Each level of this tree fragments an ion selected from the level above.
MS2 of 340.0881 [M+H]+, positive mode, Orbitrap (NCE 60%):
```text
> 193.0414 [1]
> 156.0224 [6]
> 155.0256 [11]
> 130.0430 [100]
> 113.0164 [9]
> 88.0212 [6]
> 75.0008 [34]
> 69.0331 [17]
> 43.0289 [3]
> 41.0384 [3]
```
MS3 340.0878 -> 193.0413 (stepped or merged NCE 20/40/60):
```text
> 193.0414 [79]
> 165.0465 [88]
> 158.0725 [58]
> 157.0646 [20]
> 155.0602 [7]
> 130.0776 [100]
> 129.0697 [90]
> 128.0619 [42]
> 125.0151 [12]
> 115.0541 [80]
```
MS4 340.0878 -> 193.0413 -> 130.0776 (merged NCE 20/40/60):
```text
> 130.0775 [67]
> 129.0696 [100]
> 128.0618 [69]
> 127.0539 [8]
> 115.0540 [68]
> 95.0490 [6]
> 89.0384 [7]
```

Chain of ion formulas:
C15H19ClN3O2S+ -(C4H9N3OS)-> C11H10ClO+ -(CClO)-> C10H10+
FORMULA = C15H18ClN3O2S
SMILES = CCc1nnc(NC(=O)CCCOc2ccc(Cl)cc2C)s1
